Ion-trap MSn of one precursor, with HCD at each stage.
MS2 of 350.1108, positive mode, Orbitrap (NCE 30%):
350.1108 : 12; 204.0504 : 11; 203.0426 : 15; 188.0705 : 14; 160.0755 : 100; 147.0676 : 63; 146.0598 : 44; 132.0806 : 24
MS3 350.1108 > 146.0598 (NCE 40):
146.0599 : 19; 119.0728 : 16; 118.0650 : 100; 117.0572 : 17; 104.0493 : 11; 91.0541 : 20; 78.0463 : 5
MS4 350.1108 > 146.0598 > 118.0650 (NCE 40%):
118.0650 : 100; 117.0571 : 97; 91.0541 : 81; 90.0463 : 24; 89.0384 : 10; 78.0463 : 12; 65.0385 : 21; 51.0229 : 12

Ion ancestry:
C17H15F3N3O2+ -(C8H7F3N2O)-> C9H8NO+ -(CO)-> C8H8N+
Q: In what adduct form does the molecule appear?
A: [M+H]+
Q: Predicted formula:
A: C17H14F3N3O2
Q: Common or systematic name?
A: EiM08-38345
Q: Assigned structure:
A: Cn1ccc2c(OCC(=O)Nc3ccc(C(F)(F)F)nc3)cccc21
